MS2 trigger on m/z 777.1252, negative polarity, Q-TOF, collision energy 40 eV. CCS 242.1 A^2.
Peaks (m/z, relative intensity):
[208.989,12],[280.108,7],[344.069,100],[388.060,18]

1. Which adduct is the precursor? [2M-H]-
2. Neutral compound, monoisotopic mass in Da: 389.0657
3. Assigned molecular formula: C15H14F3N3O4S
